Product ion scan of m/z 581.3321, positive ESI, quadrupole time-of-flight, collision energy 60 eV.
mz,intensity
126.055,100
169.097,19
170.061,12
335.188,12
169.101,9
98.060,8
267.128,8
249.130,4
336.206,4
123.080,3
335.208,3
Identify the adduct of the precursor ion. [2M+H]+. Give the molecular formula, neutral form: C16H22N2O3. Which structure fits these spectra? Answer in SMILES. Cc1cc(C)cc(OCCNC(=O)C2CC(=O)N(C)C2)c1.
